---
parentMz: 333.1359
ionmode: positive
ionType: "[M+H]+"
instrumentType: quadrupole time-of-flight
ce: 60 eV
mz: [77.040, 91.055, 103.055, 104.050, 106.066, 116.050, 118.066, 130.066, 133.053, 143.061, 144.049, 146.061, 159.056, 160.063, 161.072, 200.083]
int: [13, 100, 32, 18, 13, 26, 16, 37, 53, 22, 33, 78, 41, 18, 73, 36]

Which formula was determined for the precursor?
C19H17N4O2+
Neutral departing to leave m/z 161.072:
C10H8N2O
What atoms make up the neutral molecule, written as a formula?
C19H16N4O2
Structural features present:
benzene ring, pyrimidine
Annotated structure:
Cc1ccc2ncn(Cc3noc(Cc4ccccc4)n3)c(=O)c2c1
Compound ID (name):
3-[(5-benzyl-1,2,4-oxadiazol-3-yl)methyl]-6-methyl-3,4-dihydroquinazolin-4-one
